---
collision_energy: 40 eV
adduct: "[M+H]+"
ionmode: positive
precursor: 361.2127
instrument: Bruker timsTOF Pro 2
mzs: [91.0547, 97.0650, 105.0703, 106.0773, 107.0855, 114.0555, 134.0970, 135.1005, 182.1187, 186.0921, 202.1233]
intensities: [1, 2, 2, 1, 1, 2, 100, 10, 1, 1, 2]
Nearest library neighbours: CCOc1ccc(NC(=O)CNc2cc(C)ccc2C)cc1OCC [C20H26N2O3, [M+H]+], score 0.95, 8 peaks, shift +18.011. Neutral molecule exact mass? 360.2049. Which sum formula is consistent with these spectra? C20H28N2O4. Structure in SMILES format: CCCC(CNC(=O)C1CCC(=O)N(c2ccc(C)c(C)c2)C1)C(=O)O.
